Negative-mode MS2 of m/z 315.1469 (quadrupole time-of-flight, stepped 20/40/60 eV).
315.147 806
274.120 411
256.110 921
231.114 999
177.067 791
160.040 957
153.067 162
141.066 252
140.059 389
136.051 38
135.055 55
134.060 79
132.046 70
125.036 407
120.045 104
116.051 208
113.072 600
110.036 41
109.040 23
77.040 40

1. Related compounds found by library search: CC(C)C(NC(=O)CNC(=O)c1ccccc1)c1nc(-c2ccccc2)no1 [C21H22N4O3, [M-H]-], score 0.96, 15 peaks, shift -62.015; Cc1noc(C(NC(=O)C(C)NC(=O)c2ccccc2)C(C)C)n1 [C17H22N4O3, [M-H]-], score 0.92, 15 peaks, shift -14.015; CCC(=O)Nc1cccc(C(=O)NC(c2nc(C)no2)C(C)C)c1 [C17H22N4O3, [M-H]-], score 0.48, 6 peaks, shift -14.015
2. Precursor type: [M-H]-
3. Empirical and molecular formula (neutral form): C16H20N4O3
4. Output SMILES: c1(C(NC(=O)CNC(=O)c2ccccc2)C(C)C)nc(C)no1
5. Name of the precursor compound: N-[2-methyl-1-(3-methyl-1,2,4-oxadiazol-5-yl)propyl]-2-(phenylformamido)acetamide
